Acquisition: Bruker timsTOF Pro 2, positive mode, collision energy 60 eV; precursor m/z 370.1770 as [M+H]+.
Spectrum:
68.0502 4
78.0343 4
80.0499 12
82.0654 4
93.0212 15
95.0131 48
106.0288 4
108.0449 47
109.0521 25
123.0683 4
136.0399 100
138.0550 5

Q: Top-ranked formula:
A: C20H23N3O4
Q: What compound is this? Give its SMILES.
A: COc1ccc(C(=O)N2CCC(C(=O)Nc3ccccc3OC)CC2)cn1
